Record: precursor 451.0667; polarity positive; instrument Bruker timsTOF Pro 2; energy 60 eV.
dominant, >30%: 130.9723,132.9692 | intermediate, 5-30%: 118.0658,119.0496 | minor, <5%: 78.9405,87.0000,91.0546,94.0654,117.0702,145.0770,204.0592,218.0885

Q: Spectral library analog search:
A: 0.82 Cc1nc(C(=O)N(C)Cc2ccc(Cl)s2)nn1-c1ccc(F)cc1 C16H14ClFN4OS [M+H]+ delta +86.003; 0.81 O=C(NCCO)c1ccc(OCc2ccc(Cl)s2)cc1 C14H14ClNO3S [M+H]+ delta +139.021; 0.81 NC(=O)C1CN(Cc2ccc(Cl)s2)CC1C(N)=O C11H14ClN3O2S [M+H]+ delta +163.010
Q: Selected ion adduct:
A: [M+H]+
Q: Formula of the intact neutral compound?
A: C19H19ClN4O3S2
Q: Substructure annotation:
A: carboxylic acid; amide; thioether; benzene ring; thiophene; aryl chloride
Q: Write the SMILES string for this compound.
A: Cc1ccc(-c2nnc(SCC(=O)N(C)Cc3ccc(Cl)s3)n2CC(=O)O)cc1
